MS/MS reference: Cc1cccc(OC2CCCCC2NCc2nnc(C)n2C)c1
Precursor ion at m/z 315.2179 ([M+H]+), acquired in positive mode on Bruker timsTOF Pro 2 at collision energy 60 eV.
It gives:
strong (>30%): 81.070 98.071
medium (5-30%): 77.038 79.054 91.054
weak (<5%): 110.096 121.065
CCS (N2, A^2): 177.9
